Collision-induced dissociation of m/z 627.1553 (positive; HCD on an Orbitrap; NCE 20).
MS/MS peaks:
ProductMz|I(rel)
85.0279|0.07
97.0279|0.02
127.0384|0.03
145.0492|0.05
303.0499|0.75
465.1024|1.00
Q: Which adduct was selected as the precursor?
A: [M+H]+
Q: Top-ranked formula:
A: C27H30O17
Q: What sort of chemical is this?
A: Phenylpropanoids and polyketides / Flavonoids
Q: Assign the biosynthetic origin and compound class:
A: Shikimates and Phenylpropanoids; Flavonoids; Flavonols
Q: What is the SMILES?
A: O=c1c(OC2OC(CO)C(O)C(O)C2O)c(-c2ccc(O)cc2)oc2c(OC3OC(CO)C(O)C(O)C3O)c(O)cc(O)c12
Q: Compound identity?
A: Linocinamarin
Q: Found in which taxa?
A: Rhodiola rosea
